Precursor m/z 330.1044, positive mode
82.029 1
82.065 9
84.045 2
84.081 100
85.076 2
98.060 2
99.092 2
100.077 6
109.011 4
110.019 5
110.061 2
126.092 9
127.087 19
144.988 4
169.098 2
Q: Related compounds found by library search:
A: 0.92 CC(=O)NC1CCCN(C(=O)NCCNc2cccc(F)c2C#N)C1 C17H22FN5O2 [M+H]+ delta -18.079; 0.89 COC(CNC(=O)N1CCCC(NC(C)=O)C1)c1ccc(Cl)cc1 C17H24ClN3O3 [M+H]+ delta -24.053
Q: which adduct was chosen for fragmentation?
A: [M+H]+
Q: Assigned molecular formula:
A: C14H20ClN3O2S
Q: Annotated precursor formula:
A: C14H21ClN3O2S+
Q: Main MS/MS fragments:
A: 127.087 C6H11N2O+; 126.092 C7H12NO+; 100.077 C5H10NO+; 84.081 C5H10N+; 82.065 C5H8N+
Q: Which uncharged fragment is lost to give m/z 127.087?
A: C8H10ClNOS
Q: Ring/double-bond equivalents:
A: 6
Q: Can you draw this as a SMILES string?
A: CC(=O)NC1CCCN(C(=O)NCCc2ccc(Cl)s2)C1
Q: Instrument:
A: Bruker timsTOF Pro 2
Q: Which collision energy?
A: 60 eV
Q: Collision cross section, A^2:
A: 168.6
